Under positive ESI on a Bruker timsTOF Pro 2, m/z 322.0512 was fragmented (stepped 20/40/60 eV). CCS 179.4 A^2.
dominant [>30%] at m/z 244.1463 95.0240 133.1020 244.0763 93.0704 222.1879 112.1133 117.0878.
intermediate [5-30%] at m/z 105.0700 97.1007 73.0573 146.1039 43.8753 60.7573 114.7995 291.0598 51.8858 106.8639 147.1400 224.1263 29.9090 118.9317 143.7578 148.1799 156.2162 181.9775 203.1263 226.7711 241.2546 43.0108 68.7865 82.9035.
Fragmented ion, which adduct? [M+H]+
Ion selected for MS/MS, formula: C12H17ClNO5S+
Which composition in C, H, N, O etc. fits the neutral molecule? C12H16ClNO5S
Substructures: carboxylic acid; methoxy; sulfonamide; benzene ring; aryl chloride
Best-matching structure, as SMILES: C(=O)(O)C(CCC)NS(=O)(=O)c1ccc(OC)c(Cl)c1
Compound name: 2-(3-chloro-4-methoxybenzenesulfonamido)pentanoic acid
